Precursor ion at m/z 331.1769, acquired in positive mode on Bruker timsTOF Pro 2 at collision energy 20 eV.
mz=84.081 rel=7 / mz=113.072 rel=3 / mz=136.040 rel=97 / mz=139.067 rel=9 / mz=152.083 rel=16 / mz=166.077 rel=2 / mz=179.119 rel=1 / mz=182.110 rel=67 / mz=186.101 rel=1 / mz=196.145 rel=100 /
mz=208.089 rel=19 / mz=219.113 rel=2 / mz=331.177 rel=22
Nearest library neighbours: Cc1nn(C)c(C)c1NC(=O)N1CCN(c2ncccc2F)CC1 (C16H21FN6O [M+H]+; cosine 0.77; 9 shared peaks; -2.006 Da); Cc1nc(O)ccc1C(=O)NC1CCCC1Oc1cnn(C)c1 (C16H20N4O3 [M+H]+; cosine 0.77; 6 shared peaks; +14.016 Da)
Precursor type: [M+H]+
What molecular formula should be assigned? C17H22N4O3
For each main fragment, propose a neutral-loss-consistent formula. 196.145 C10H18N3O+; 152.083 C7H10N3O+; 136.040 C7H6NO2+
Tentative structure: CCn1cc(OC2CCCC2NC(=O)c2ccc(O)nc2C)cn1
